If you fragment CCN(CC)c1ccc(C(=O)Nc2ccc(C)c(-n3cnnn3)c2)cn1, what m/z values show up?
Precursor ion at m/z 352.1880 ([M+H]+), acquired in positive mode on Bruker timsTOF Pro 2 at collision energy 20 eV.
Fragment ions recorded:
149.0716 6 C8H9N2O+
151.1233 2 C9H15N2+
177.1030 42 C10H13N2O+
296.1502 5
306.1718 4
324.1825 100
352.1878 2 C18H22N7O+
Collision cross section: 180.8
